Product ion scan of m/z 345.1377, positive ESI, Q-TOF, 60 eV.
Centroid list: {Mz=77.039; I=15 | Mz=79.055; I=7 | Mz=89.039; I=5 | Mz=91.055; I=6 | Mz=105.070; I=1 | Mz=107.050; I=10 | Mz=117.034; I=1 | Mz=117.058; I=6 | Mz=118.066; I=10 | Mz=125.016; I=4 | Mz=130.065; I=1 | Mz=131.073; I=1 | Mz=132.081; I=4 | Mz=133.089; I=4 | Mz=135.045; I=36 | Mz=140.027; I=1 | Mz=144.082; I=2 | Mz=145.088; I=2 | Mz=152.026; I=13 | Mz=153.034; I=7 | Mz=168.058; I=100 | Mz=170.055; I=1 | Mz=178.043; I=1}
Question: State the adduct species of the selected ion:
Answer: [M+H]+
Question: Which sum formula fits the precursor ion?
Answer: C19H22ClN2O2+
Question: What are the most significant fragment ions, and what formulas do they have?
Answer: 168.058 C9H11ClN+, 135.045 C8H7O2+, 77.039 C6H5+
Question: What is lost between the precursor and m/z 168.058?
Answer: C10H11NO2
Question: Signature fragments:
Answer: 91.055 = benzyl/tropylium, 77.039 = phenyl
Question: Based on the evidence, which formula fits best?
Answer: C19H21ClN2O2
Question: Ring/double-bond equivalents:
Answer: 10
Question: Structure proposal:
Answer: Cc1ccc(Cl)cc1N1CCN(Cc2cccc(C(=O)O)c2)CC1
